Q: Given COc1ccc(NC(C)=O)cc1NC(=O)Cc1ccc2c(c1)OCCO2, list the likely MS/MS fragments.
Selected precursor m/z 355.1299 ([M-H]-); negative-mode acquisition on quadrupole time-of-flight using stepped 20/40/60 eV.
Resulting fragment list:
Low abundance | 149.036
Less abundant | 93.034 [C6H5O-] / 148.028 / 149.033 / 164.059 [C8H8N2O2-] / 191.046 [C9H7N2O3-] / 323.104 [C18H15N2O4-]
Abundant | 121.029 [C7H5O2-] / 175.015 / 190.039 [C9H6N2O3-] / 205.062 [C10H9N2O3-] / 355.131 [C19H19N2O5-]
